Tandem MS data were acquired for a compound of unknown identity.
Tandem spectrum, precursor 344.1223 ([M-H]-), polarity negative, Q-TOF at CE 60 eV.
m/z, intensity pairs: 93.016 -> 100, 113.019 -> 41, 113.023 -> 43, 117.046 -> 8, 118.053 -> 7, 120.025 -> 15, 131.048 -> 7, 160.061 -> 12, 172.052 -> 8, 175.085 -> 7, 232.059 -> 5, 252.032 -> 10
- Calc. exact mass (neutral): 345.1289
- Calculated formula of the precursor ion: C18H16F2N3O2-
- Note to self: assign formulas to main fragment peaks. 172.052 C9H6N3O-, 120.025 C7H3FN-, 117.046 C7H5N2-
- Which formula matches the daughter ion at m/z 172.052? C9H6N3O-
- m/z 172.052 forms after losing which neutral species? C9H10F2O
- From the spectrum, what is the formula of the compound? C18H17F2N3O2
- Unsaturation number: 11
- Notes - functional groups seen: amide; lactam; aniline nitrogen; benzene ring; aryl fluoride
- Putative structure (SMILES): CN1CCC(=O)Nc2cc(C(=O)NCc3cc(F)ccc3F)ccc21
